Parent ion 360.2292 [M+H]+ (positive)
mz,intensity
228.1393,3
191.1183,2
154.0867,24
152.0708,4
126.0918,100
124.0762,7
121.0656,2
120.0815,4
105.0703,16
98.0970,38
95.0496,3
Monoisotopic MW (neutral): 359.2209. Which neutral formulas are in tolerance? C18H34NO4P (-1.7 ppm), C20H29N3O3 (+2.9 ppm), C13H26FN9O2 (+7.2 ppm), C20H32ClF2N (+7.8 ppm); 27 CHNOPSFCl formulas within 10 ppm. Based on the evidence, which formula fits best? C20H29N3O3. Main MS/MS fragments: 228.1393 C15H18NO+, 154.0867 C8H12NO2+, 152.0708 C8H10NO2+, 126.0918 C7H12NO+, 124.0762 C7H10NO+, 120.0815 C8H10N+, 105.0703 C8H9+, 98.0970 C6H12N+. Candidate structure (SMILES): O=C1CCCCCN1CC(=O)NCc1cccc(CN2CCOCC2)c1. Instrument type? Bruker timsTOF Pro 2. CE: 40 eV. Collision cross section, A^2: 181.8.
